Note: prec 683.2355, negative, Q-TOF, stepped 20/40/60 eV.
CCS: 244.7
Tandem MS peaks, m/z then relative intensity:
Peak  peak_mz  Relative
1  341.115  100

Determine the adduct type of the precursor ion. [2M-H]-. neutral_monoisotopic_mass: 342.1216. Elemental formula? C18H18N2O5. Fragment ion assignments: 341.115 C18H17N2O5-. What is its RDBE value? 11. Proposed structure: COc1ccc(-c2cncc(C(=O)N3CCOC(C(=O)O)C3)c2)cc1.
